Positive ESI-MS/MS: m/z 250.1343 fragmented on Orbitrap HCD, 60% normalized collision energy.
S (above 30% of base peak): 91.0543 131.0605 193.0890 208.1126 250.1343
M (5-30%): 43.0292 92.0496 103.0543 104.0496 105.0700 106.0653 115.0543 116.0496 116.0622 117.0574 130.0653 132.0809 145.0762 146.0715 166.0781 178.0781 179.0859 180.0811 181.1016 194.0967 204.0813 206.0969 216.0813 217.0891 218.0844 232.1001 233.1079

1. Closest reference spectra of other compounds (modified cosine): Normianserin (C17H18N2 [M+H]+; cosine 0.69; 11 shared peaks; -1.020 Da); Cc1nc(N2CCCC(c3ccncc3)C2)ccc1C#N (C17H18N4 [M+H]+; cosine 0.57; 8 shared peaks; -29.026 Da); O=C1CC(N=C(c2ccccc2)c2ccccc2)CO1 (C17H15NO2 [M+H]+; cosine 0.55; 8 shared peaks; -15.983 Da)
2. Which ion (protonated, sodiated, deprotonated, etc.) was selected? [M+H]+
3. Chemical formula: C16H15N3
4. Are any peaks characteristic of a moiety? 91.0543 = benzyl/tropylium
5. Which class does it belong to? Benzazepines / Dibenzazepines
6. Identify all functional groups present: aniline nitrogen; guanidine; benzene ring
7. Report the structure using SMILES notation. NC1=NCC2c3ccccc3Cc3ccccc3N12
8. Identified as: epinastine
